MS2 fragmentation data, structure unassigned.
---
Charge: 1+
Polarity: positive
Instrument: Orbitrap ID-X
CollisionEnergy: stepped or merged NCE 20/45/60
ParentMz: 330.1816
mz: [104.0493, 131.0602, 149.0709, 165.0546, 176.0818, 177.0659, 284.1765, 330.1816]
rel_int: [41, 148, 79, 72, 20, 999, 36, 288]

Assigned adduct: [M+H]+. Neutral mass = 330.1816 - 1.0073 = 329.1743 Da.
My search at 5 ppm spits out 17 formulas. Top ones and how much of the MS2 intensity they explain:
C11H23N9OS -0.9 ppm, 97%
C18H23N3O3 +1.2 ppm, 100%
C12H24N7O2P +4.3 ppm, 92%
Flag: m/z 284.1765 has no C11H23N9OS-derived formula; C18H23N3O3 gives C17H22N3O+.
C18H23N3O3 is favoured by the fragmentation data (+1.2 ppm; RDBE 9).
So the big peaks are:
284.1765 C17H22N3O+, loss of formic acid (or H2O + CO) (CH2O2)
165.0546 C9H9O3+, loss of C9H15N3
131.0602 C8H7N2+, loss of C10H17NO3
Structural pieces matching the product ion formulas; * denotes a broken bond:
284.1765 *C(C)(C)C1CCCN(C(=O)c2cn3c(C)cccc3n2)C1
131.0602 *c1cn2c(C)cccc2n1
Note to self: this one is Cc1cccc2nc(C(=O)N3CCCC(C(C)(C)C(=O)O)C3)cn12, C18H23N3O3.
